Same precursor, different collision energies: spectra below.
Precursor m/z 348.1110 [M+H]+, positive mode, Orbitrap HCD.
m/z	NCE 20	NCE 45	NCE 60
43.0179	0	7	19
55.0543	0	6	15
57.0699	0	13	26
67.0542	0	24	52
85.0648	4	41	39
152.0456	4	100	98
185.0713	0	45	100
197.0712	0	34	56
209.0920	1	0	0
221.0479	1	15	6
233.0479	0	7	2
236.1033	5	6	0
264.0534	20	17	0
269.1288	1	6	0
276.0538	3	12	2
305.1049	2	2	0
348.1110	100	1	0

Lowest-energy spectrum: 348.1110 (C17H19ClN3O3+) on top. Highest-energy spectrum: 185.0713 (C11H9N2O+) on top.
Question: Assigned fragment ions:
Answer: 276.0538 C13H11ClN3O2+, 264.0534 C12H11ClN3O2+, 221.0479 C11H10ClN2O+, 197.0712 C12H9N2O+, 185.0713 C11H9N2O+, 152.0456 C6H6N3O2+, 85.0648 C5H9O+, 67.0542 C5H7+
Question: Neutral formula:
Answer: C17H18ClN3O3
Question: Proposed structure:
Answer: O=C1NC2=C(C(=O)N(CC3CCCO3)C2)C(c2ccccc2Cl)N1
